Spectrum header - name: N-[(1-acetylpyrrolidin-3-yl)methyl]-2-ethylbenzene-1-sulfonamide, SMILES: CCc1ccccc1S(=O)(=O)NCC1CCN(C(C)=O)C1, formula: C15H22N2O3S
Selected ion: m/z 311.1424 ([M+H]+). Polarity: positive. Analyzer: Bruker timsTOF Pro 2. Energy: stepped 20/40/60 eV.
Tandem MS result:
77.039 158 C6H5+
79.055 139 C6H7+
82.066 51 C5H8N+
84.081 100 C5H10N+
103.055 122 C8H7+
105.070 471 C8H9+
112.076 34 C6H10NO+
135.027 36
169.032 32 C8H9O2S+
269.132 634 C13H21N2O2S+
293.132 24 C15H21N2O2S+
311.143 999 C15H23N2O3S+
